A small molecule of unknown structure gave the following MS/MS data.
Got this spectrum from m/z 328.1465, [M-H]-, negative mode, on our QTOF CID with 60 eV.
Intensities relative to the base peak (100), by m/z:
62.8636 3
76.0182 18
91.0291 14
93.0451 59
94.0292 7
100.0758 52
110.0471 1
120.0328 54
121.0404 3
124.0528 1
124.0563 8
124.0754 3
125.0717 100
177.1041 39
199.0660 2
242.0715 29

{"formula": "C18H20FN3O2", "groups": "amide, benzene ring, pyridine, aryl fluoride", "smiles": "Cc1cc(NC(=O)c2ccc(NC(=O)C(C)(C)C)nc2)ccc1F"}
